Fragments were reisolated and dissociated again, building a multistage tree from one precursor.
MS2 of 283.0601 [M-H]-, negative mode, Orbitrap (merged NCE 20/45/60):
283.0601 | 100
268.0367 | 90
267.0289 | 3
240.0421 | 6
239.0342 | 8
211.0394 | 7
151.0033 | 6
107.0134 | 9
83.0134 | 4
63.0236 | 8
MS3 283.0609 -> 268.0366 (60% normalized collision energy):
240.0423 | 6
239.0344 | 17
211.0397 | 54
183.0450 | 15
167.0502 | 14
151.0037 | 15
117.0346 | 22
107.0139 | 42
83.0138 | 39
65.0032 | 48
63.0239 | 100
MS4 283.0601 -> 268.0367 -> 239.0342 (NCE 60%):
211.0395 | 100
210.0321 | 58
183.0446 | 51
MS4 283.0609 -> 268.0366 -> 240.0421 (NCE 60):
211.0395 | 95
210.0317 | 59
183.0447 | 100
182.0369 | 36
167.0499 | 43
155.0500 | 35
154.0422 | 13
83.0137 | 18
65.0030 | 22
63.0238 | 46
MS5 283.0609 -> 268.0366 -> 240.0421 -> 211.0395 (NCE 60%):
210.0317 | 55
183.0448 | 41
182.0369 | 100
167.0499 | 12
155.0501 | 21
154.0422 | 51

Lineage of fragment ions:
C16H11O5- -(CH3)-> C15H8O5- -(CHO)-> C14H7O4-
C16H11O5- -(CH3)-> C15H8O5- -(CO)-> C14H8O4- -(CHO)-> C13H7O3-
1. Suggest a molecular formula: C16H12O5
2. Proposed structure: O(C)c1ccc(-c2cc(=O)c3c(O)cc(O)cc3o2)cc1
3. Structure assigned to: acacetin
4. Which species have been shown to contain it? Ginkgo biloba, Carthamus tinctorius, Volkameria inermis, Salvia yosgadensis and 105 more
